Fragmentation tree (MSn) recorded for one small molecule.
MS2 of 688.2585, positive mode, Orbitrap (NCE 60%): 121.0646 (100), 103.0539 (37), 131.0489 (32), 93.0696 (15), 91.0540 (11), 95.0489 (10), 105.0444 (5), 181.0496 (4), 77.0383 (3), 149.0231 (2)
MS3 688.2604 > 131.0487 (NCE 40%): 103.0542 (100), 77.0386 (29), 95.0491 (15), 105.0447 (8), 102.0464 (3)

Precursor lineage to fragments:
C34H42NO14+ -(C25H35NO13)-> C9H7O+
Adduct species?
[M+NH4]+
Suggest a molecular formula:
C34H38O14
Compound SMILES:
COC(=O)C1=COC(OC2OC(CO)C(O)C(O)C2O)C(=CCOC(=O)C=Cc2ccccc2)C1CC(=O)OCCc1ccc(O)cc1
